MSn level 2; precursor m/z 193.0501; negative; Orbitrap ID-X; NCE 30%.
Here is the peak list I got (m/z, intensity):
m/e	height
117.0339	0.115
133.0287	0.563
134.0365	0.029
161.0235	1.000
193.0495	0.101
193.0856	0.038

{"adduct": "[M-H]-", "neutral_mass": "194.0579", "precursor_ion": "C10H9O4-", "fragments": "161.0235 C9H5O3-; 133.0287 C8H5O2-; 117.0339 C8H5O-", "neutral_losses": "CH4O (methanol) to 161.0235", "formula": "C10H10O4", "rdbe": "6", "class": "Phenylpropanoids and polyketides / Cinnamic acids and derivatives", "np_class": "Shikimates and Phenylpropanoids > Phenylpropanoids (C6-C3)", "groups": "ester, phenol, methoxy, benzene ring", "smiles": "c1(O)ccc(O)c(C=CC(=O)OC)c1", "name": "Methyl 2,5-dihydroxycinnamate", "reported_from": "Murraya paniculata, Azadirachta indica"}
